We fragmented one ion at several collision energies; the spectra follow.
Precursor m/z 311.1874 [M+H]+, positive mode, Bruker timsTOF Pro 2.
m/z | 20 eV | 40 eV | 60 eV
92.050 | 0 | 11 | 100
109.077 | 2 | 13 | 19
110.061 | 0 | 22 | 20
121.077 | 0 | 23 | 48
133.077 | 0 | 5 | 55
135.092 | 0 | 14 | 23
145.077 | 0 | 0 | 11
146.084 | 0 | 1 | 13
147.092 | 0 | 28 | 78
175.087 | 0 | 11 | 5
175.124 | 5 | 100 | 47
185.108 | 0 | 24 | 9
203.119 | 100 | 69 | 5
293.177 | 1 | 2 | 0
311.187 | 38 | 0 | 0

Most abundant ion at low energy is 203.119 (C12H15N2O+); at high energy it is 92.050 (C6H6N+).
- Formula: C18H22N4O
- In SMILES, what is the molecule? Cc1ccc(NC(=O)C2CCCN(c3cc(C)ccn3)C2)nc1
